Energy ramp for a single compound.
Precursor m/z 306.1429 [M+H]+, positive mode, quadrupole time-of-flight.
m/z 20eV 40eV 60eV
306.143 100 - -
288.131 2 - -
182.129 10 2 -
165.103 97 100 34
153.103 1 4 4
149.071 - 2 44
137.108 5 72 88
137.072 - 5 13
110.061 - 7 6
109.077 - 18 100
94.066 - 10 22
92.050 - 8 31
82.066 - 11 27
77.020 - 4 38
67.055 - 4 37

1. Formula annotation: C13H18F3N3O2
2. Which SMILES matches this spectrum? CCc1n[nH]c(=O)c(CNC(=O)C(C)C(F)(F)F)c1CC
